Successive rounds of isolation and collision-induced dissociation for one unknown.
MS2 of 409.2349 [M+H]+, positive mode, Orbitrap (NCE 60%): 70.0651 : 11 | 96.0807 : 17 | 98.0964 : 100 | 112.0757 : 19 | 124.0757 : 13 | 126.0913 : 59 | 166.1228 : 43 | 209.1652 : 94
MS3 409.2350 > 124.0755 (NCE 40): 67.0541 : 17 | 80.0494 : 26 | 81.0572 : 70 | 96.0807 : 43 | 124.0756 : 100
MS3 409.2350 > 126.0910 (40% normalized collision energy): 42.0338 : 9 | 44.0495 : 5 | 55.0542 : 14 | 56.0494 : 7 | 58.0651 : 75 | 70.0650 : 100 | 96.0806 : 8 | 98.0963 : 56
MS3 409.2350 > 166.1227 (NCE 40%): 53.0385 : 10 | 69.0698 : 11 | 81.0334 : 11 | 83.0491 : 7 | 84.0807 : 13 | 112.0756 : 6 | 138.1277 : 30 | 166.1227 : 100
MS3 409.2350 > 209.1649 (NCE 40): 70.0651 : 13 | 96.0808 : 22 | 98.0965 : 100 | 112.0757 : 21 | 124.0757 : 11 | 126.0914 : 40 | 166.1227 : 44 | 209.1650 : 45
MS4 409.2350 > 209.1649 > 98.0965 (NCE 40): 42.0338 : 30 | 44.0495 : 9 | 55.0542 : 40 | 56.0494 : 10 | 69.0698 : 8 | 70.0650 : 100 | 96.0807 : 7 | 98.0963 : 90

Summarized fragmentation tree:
C22H29N6O2+ -(C15H19N5O)-> C7H10NO+
C22H29N6O2+ -(C15H17N5O)-> C7H12NO+
C22H29N6O2+ -(C12H13N5O)-> C10H16NO+
C22H29N6O2+ -(C10H8N4O)-> C12H21N2O+ -(C6H9NO)-> C6H12N+
FORMULA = C22H28N6O2
SMILES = Cn1c(=O)c2ccccc2n2c(CN3CCC(C(=O)N4CCCCC4)CC3)nnc12
